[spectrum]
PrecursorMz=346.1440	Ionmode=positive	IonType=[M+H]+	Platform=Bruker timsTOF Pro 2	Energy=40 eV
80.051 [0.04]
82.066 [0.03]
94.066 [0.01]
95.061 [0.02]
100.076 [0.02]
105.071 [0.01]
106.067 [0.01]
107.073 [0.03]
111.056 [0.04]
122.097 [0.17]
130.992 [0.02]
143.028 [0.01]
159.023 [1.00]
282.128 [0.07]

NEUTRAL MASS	345.1358
FORMULA	C14H23N3O5S
GROUPS	carboxylic acid, alcohol, sulfonamide, piperidine, pyrazole
SMILES	c1c(S(=O)(=O)N2CCC(O)(C(C)(C)C(=O)O)CC2)cnn1CC
